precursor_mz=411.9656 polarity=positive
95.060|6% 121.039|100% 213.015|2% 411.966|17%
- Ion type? [M+H]+
- What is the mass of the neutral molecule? 410.9582
- So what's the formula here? C15H15Br2N3O
- Classification: Benzene and substituted derivatives
- Structure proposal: CC(C)c1cc(Br)c(NC(=O)Nc2cccnc2)c(Br)c1
- Which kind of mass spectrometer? Orbitrap ID-X
- Collision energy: NCE 20%
